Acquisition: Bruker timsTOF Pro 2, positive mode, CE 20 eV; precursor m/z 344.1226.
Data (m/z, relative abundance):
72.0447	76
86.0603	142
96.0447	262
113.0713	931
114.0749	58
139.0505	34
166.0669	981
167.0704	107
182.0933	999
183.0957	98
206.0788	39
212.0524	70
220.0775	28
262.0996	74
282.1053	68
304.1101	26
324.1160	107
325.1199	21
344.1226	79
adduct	[M+H]+
formula	C15H16F3N3O3
smiles	Cc1noc(C)c1NC(=O)NCCOc1ccccc1C(F)(F)F
